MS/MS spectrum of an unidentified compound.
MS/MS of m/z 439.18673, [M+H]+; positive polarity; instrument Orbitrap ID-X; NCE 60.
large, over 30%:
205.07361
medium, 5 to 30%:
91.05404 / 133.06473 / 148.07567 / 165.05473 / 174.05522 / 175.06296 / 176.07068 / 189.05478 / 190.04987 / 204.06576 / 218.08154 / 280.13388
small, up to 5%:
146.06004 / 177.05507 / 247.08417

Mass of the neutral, [M+H]+ basis: 439.18673 - 1.0073 = 438.1795 Da
Neutral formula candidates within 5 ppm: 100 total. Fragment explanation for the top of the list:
C17H26N8O4S -0.7 ppm, 100%
C24H26N2O6 +0.8 ppm, 100%
C22H28F2N2O3S +1.3 ppm, 100%
C21H27FN2O7 -1.8 ppm, 98%
Parsimony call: C24H26N2O6 (+0.8 ppm, RDBE 13) beats C17H26N8O4S, which covers the fragments equally but needs more heteroatom kinds.
Interpreting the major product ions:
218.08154 C12H12NO3+, loss of C12H15NO3
205.07361 C11H11NO3+, loss of C13H16NO3
204.06576 C11H10NO3+, loss of C13H17NO3
190.04987 C10H8NO3+, loss of C14H19NO3
189.05478 C11H9O3+, loss of C13H18N2O3
165.05473 C9H9O3+, loss of C15H18N2O3
133.06473 C9H9O+, loss of C15H18N2O5
Fragmentation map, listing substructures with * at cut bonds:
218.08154 *C(=CNC(C)=O)Cc1cc(*)c2c(c1)OCO2
205.07361 *NC=C(*)Cc1cc(OC)c2c(c1)OCO2
204.06576 *NC=C(*)Cc1cc(OC)c2c(c1)OCO2
189.05478 *C=C(*)Cc1cc(OC)c2c(c1)OCO2
The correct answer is Brasiliamide A, C24H26N2O6, SMILES COc1cc(CC(=CNC(C)=O)N(CC(=O)Cc2ccccc2)C(C)=O)cc2c1OCO2.
